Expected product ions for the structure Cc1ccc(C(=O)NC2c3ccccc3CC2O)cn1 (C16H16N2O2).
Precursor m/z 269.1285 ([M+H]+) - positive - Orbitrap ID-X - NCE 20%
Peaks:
137.0706   152 (C7H9N2O+), 269.1287   999 (C16H17N2O2+)
